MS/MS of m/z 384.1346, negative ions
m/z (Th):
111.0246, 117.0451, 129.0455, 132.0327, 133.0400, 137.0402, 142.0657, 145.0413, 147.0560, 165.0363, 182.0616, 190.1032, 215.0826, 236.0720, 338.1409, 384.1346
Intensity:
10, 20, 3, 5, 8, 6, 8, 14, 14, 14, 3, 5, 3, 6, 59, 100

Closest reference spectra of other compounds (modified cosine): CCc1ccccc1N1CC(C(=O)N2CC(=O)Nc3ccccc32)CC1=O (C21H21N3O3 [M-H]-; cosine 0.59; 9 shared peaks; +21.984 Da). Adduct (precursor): [M-H]-. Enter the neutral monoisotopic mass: 385.1426. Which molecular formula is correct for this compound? C23H19N3O3. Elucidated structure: O=C1CN(C(=O)C2CC(=O)N(c3cccc4ccccc34)C2)c2ccccc2N1. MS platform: Bruker timsTOF Pro 2. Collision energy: 20/40/60 eV combined. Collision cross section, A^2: 192.6.
